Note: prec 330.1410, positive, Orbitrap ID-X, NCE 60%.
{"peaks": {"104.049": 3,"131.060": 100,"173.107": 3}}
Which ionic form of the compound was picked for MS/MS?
[M+H]+
Formula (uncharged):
C18H17F2N3O
Precursor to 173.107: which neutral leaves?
C7H5F2NO
Proposed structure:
CC(C)n1nc(CNC(=O)c2ccc(F)c(F)c2)c2ccccc21
Exam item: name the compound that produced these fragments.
3,4-DIFLUORO-N-{[1-(PROPAN-2-YL)-1H-INDAZOL-3-YL]METHYL}BENZAMIDE
